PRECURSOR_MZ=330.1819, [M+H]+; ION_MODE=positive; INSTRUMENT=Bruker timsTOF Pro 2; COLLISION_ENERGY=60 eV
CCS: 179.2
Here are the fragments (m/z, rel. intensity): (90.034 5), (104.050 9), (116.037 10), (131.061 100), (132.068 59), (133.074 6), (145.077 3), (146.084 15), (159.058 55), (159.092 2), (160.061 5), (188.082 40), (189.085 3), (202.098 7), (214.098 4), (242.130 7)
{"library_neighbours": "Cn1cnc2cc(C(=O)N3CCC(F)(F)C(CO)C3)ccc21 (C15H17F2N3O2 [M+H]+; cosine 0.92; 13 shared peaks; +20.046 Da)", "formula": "C18H23N3O3", "fragments": "188.082 C10H10N3O+, 159.058 C9H7N2O+, 132.068 C8H8N2+, 131.061 C8H7N2+, 116.037 C7H4N2+", "smiles": "Cn1cnc2cc(C(=O)N3CCCC(C(C)(C)C(=O)O)C3)ccc21"}
